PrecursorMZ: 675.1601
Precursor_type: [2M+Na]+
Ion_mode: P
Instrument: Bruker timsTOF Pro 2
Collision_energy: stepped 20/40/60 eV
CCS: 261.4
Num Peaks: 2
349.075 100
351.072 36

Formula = C15H19ClN2O2S
Rdbe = 7
